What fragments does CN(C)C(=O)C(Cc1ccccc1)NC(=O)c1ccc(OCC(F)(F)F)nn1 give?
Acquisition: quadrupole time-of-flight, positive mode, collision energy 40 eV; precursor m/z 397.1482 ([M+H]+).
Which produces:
mass/charge	Abundance	assignment
91.0549	64
103.0550	14
118.0658	2
146.0610	7
167.0738	3
177.0269	40	C6H4F3N2O+
179.0436	4	C6H6F3N2O+
195.0383	5
205.0231	84	C7H4F3N2O2+
223.0335	12
233.0419	21
279.0753	2
297.0865	5
306.0861	87
324.0966	100	C15H13F3N3O2+
